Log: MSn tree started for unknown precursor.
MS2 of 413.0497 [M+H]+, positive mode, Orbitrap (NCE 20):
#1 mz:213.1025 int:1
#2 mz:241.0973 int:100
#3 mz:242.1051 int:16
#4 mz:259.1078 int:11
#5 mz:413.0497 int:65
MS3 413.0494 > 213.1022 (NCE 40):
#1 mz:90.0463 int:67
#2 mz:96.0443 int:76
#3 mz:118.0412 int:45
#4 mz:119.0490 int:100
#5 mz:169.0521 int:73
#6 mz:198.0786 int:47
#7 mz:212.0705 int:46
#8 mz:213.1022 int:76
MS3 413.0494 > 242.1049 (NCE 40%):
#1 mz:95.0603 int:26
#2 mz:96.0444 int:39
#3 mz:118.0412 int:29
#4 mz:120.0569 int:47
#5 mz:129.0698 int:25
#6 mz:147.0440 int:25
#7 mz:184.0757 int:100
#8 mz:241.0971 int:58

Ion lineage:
C20H18BrN2O3+ -(C7H5BrO2)-> C13H13N2O+
C20H18BrN2O3+ -(C6H4BrO)-> C14H14N2O2+
1. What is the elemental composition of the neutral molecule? C20H17BrN2O3
2. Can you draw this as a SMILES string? Brc1ccccc1OCc1cc(C(=O)Nc2cccnc2)ccc1OC
